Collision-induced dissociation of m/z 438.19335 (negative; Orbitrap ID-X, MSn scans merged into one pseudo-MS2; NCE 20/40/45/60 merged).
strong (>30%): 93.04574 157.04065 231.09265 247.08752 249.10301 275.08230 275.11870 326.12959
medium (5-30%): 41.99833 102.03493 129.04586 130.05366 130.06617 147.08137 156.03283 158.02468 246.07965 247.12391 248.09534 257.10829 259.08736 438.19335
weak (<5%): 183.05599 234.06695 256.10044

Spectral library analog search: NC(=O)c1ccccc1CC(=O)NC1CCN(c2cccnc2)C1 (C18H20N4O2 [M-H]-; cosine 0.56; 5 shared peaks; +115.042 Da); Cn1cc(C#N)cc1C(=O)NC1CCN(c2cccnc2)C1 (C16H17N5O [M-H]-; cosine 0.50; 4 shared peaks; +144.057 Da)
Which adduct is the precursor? [M-H]-
Which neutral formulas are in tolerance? C26H25N5O2 (-0.5 ppm), C18H29N7O4S (+1.0 ppm), C11H32ClFN9O4P (+4.3 ppm); 61 CHNOPSFCl formulas within 5 ppm
Molecular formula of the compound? C26H25N5O2
Main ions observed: 326.12959 C21H16N3O-; 275.08230 C17H11N2O2-; 249.10301 C16H13N2O-; 247.08752 C16H11N2O-; 157.04065 C9H5N2O-
If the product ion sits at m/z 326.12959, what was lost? C5H8N2O
Can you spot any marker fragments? 41.99833 = cyanate
Degrees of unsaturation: 17
Identify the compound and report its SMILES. Cc1cccc(C(=O)Nc2c(C(=O)N3CCN(c4ccccn4)CC3)[nH]c3ccccc23)c1
